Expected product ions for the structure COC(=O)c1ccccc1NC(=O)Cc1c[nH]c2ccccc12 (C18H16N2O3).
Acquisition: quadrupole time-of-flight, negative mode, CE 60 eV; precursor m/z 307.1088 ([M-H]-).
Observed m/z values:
mz = np.array([232.0631, 150.0561, 135.0322, 132.0435, 130.0675, 128.0513, 120.0463, 118.0291, 92.0506, 91.0429, 90.0347])
intensity = np.array([34, 50, 181, 20, 84, 115, 177, 38, 1000, 665, 337])
annotation = ["", "C8H8NO2-", "C7H5NO2-", "", "C9H8N-", "C9H6N-", "C7H6NO-", "C7H4NO-", "C6H6N-", "C6H5N-", "C6H4N-"]
CCS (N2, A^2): 168.2
